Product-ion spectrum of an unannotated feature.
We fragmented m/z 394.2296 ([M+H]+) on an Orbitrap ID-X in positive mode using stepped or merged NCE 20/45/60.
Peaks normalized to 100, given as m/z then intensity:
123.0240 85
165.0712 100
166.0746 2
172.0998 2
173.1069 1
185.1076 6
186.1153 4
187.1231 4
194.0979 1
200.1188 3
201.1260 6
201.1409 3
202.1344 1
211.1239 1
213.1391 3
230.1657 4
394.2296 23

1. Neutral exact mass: 393.2216
2. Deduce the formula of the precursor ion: C24H29FN3O+
3. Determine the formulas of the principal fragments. 201.1260 C12H15N3+, 187.1231 C12H15N2+, 185.1076 C12H13N2+, 165.0712 C10H10FO+, 123.0240 C7H4FO+
4. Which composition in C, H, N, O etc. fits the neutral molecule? C24H28FN3O
5. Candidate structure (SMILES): CN1CCN2c3c(cccc31)C1CN(CCCC(=O)c3ccc(F)cc3)CCC12
6. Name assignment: lumateperone
